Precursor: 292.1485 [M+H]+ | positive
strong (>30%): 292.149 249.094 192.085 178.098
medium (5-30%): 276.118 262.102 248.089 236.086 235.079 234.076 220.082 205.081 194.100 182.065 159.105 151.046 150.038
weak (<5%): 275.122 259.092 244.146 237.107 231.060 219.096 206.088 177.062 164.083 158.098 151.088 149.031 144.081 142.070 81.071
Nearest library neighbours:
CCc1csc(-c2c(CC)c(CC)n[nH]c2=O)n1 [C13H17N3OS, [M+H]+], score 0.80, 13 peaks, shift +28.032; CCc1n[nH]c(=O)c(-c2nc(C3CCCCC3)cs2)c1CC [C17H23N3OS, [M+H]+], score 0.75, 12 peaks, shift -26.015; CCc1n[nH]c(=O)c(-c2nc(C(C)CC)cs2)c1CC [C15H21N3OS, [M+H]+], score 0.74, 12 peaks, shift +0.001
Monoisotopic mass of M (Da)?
291.1405
What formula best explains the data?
C15H21N3OS
Can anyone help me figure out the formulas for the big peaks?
276.118 C14H18N3OS+; 262.102 C13H16N3OS+; 249.094 C12H15N3OS+; 248.089 C12H14N3OS+; 235.079 C11H13N3OS+
Rings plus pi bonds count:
7
Translate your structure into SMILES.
CCc1n[nH]c(=O)c(-c2nc(CC(C)C)cs2)c1CC
Instrument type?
Bruker timsTOF Pro 2
CE:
40 eV
CCS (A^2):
167.6
